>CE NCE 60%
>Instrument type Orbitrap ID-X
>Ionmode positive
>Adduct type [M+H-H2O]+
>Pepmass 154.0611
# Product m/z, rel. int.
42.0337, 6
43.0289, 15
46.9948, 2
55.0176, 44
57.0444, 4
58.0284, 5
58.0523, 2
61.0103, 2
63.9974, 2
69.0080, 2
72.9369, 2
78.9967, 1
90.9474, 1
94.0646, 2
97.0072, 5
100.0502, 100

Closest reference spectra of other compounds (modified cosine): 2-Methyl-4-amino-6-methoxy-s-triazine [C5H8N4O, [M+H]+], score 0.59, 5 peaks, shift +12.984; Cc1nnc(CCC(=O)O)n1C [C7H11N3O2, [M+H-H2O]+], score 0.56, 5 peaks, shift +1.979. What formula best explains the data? C6H9N3O3. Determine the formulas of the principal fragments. 100.0502 C3H6N3O+; 55.0176 C3H3O+. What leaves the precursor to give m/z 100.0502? C3H2O. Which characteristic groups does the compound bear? carboxylic acid. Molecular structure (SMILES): Cn1cnn(CCC(=O)O)c1=O.
